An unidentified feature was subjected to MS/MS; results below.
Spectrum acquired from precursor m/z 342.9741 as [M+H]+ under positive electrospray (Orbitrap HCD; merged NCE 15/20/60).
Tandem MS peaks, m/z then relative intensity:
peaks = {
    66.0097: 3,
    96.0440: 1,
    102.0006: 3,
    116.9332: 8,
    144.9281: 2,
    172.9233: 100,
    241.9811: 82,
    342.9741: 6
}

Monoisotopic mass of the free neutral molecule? 341.9674
Ion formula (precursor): C12H12BrN2O3S+
Assign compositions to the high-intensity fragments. 241.9811 C9H9BrNO2+; 172.9233 C5H2BrO2+; 116.9332 C3H2Br+
Peak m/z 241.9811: C9H9BrNO2+
Which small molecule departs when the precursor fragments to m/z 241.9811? C3H3NOS
What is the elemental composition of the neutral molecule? C12H11BrN2O3S
How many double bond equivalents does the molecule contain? 8
Groups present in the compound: amide; pyrrolidine; furan; thiazole; aryl bromide
Top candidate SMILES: O=C(c1ccc(Br)o1)N1CCC(Oc2nccs2)C1
